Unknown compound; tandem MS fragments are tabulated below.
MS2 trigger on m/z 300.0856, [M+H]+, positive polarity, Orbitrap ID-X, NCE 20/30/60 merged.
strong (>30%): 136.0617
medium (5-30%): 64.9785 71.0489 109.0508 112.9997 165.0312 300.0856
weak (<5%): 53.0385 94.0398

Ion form [M+H]+; neutral M computed as 300.0856 - 1.0073 = 299.0783.
How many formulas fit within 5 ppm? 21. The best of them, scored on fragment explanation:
C10H14N5O4P -0.1 ppm, 100%
C11H14ClN5O3 -0.6 ppm, 100%
C9H10FN7O4 +1.7 ppm, 93%
C7H12F3N7OS +2.4 ppm, 88%
Spectrum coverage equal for C10H14N5O4P and C11H14ClN5O3. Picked C10H14N5O4P, -0.1 ppm, RDBE 7.
Sub-formulas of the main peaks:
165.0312 C5H10O4P+, loss of C5H5N5
136.0617 C5H6N5+, loss of C5H9O4P
112.9997 CH6O4P+, loss of C9H9N5
71.0489 C4H7O+, loss of C6H8N5O3P
64.9785 H2O2P+, loss of C10H13N5O2
Identified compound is Besifovir; C10H14N5O4P; Nc1ncc2ncn(CC3(OCP(=O)(O)O)CC3)c2n1
What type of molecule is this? Organoheterocyclic compounds > Imidazopyrimidines > Purines and purine derivatives
